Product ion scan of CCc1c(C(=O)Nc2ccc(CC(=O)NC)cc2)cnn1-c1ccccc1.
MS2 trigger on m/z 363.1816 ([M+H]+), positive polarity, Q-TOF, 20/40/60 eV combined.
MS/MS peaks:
'199.0874' '100' C12H11N2O+
'363.1819' '49' C21H23N4O2+
'332.1396' '20' C20H18N3O2+
'184.0639' '16' C11H8N2O+
'132.0807' '7' C9H10N+
'304.1445' '5' C19H18N3O+
'156.0685' '5' C10H8N2+
'173.1079' '5' C11H13N2+
'116.0503' '3' C8H6N+
'77.0387' '3' C6H5+
'183.0556' '3' C11H7N2O+
'145.0494' '2'
'106.0655' '2' C7H8N+
'130.0652' '2' C9H8N+
